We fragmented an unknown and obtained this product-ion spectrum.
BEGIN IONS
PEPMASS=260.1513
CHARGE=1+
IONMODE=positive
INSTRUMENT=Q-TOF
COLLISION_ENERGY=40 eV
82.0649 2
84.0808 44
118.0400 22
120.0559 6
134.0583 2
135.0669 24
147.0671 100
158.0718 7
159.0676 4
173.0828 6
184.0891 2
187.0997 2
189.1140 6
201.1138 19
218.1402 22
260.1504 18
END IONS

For [M+H]+ the neutral molecule weighs 260.1513 - 1.0073 = 259.1440.
Formula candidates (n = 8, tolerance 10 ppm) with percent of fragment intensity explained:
C13H17N5O +2.8 ppm, 100%
C11H22N3O2P -3.6 ppm, 87%
C12H22ClN3O -4.3 ppm, 87%
C12H21NO5 +7.9 ppm, 84%
Fragments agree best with C13H17N5O, which has 8 rings plus double bonds and a +2.8 ppm error.
Peak-by-peak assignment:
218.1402 C11H16N5+, loss of ketene (C2H2O)
201.1138 C11H13N4+, loss of C2H5NO
189.1140 C10H13N4+, loss of C3H5NO
173.0828 C9H9N4+, loss of C4H9NO
158.0718 C9H8N3+, loss of C4H10N2O
147.0671 C7H7N4+, loss of C6H11NO
135.0669 C6H7N4+, loss of C7H11NO
118.0400 C6H4N3+, loss of C7H14N2O
84.0808 C5H10N+, loss of C8H8N4O
Give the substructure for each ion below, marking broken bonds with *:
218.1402 *N1CCC(CNc2ncnc3[nH]ccc23)C1
201.1138 *CCC(C*)CNc1ncnc2[nH]ccc12
147.0671 *CNc1ncnc2[nH]ccc12
135.0669 *Nc1ncnc2[nH]ccc12
The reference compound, CC(=O)N1CCC(CNc2ncnc3[nH]ccc23)C1, has the formula C13H17N5O.
